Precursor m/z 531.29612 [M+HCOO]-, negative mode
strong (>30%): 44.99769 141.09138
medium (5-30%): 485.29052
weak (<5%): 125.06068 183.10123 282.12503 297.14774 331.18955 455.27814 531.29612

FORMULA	C29H42O6
FRAGMENTS	485.29052 C29H41O6-, 331.18955 C20H27O4-, 141.09138 C8H13O2-, 44.99769 CHO2-
NAME	Hydrocortisone cypionate
SMILES	CC12CCC(=O)C=C1CCC1C2C(O)CC2(C)C1CCC2(O)C(=O)COC(=O)CCC1CCCC1
INSTRUMENT	Orbitrap ID-X
COLLISION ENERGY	NCE 15/20/60 merged
